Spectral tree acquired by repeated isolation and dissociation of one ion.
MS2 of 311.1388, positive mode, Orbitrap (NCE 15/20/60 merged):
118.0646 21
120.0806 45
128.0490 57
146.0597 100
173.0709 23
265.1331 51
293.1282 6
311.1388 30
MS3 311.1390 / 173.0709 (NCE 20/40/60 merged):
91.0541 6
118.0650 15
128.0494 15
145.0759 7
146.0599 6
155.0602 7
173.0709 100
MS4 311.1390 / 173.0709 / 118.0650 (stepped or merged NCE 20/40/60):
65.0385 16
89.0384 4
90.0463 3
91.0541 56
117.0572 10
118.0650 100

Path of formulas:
C18H19N2O3+, minus C8H10O2 gives C10H9N2O+, minus C2HNO gives C8H8N+
Q: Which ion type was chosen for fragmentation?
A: [M+H]+
Q: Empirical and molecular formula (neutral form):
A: C18H18N2O3
Q: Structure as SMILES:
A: O=C(O)C(Cc1ccccc1)NC(=O)N1CCc2ccccc21
Q: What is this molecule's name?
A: N-(2,3-dihydro-1H-indol-1-ylcarbonyl)-L-phenylalanine
